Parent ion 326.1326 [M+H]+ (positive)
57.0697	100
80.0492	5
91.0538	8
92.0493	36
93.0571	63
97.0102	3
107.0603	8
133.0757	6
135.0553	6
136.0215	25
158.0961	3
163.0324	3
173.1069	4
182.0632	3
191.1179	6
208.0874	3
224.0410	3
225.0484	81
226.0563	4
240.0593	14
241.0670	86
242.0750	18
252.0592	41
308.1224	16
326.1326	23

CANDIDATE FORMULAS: C12H18F3N3O4 (+1.2 ppm), C18H19N3OS (+1.4 ppm), C15H20FN3O2S (-2.2 ppm), C17H21ClFNO2 (+2.6 ppm); 22 CHNOPSFCl formulas within 5 ppm
FORMULA: C18H19N3OS
DIAGNOSTIC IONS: 57.0697 = butyl cation
RDBE: 11
SMILES: CC(C)(C)C(=O)N(Cc1ccccn1)c1nc2ccccc2s1
INSTRUMENT: Orbitrap ID-X
COLLISION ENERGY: 45% (normalized)
